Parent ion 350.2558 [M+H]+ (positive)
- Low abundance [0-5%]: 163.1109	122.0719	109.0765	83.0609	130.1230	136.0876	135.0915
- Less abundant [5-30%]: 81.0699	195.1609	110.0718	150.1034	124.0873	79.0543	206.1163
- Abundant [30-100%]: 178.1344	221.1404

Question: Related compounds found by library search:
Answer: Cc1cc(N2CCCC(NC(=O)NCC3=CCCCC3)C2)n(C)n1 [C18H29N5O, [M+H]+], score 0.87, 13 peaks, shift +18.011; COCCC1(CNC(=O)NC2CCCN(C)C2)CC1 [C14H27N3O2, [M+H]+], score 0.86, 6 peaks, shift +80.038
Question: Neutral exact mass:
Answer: 349.2478
Question: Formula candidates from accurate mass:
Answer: C18H31N5O2 (+2.1 ppm), C17H36ClN3O2 (-3.1 ppm), C17H35NO6 (+6.0 ppm); 12 CHNOPSFCl formulas within 10 ppm
Question: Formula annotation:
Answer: C18H31N5O2
Question: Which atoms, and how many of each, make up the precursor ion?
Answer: C18H32N5O2+
Question: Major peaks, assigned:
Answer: 221.1404 C11H17N4O+, 195.1609 C10H19N4+, 178.1344 C10H16N3+, 150.1034 C8H12N3+, 124.0873 C6H10N3+, 110.0718 C5H8N3+, 81.0699 C6H9+, 79.0543 C6H7+
Question: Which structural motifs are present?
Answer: methoxy, urea, piperidine, pyrazole
Question: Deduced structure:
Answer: COCC1(CNC(=O)NC2CCCN(c3cc(C)nn3C)C2)CCC1
Question: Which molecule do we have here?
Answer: 1-[1-(1,3-dimethyl-1H-pyrazol-5-yl)piperidin-3-yl]-3-{[1-(methoxymethyl)cyclobutyl]methyl}urea
Question: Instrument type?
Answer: Bruker timsTOF Pro 2
Question: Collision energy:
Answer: 40 eV
Question: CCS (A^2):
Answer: 185.2
